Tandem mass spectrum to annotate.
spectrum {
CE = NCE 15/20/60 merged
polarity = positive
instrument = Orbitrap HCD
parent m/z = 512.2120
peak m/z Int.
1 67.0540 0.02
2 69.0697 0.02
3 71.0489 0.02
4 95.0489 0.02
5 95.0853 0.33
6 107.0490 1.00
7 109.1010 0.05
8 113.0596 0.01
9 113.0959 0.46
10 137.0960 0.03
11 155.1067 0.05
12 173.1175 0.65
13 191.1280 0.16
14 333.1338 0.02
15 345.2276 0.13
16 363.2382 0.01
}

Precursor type [M+NH4]+; M(neutral) = 512.2120 - 18.0338 = 494.1782 Da.
179 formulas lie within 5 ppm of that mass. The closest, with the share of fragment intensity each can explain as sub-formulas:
C18H31FN6O5S2 +0.1 ppm, 100%
C22H32F2O8S -0.9 ppm, 100%
C18H23FN10O6 -0.9 ppm, 100%
C24H30O11 -1.3 ppm, 100%
Tied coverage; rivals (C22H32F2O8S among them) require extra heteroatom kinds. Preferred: C24H30O11, -1.3 ppm, RDBE 10.
Key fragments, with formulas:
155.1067 C9H15O2+, loss of C15H19NO9
137.0960 C9H13O+, loss of C15H21NO10
107.0490 C7H7O+, loss of C17H27NO10; hydroxybenzyl
95.0853 C7H11+, loss of C17H23NO11
Fragment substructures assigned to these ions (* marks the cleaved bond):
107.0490 *Cc1ccc(O)cc1
Structure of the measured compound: challenge-204, C24H30O11, CC(O)C(O)(Cc1ccc(O)cc1)C(=O)OCc1ccc(OC2OC(CO)C(O)C(O)C2O)cc1.
